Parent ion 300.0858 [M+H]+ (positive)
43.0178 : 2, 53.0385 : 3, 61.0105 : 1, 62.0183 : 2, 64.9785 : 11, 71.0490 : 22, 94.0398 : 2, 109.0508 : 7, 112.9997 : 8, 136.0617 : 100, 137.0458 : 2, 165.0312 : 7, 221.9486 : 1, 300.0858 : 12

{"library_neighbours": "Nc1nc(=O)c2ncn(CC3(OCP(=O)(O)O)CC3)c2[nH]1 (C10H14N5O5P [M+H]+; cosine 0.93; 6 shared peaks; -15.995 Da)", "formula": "C10H14N5O4P", "precursor_ion": "C10H15N5O4P+", "smiles": "Nc1ncc2ncn(CC3(OCP(=O)(O)O)CC3)c2n1", "name": "Besifovir", "instrument": "Orbitrap ID-X", "collision_energy": "stepped or merged NCE 20/30/60"}
